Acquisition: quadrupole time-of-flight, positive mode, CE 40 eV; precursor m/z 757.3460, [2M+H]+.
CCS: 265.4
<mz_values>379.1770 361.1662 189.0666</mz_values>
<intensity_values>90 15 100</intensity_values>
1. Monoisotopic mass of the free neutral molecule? 378.1692
2. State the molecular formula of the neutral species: C21H22N4O3
3. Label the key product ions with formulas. 379.1770 C21H23N4O3+, 361.1662 C21H21N4O2+, 189.0666 C10H9N2O2+
4. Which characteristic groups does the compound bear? amide, lactam, benzene ring
5. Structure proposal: CC1CC(NC(=O)c2ccc3oc(N(C)C)nc3c2)C(=O)N1c1ccccc1
